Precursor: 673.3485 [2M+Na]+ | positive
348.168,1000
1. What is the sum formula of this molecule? C19H23N3O2
2. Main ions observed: 348.168 C19H23N3NaO2+
3. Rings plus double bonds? 10
4. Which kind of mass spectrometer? Bruker timsTOF Pro 2
5. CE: 60 eV
6. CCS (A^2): 260.0
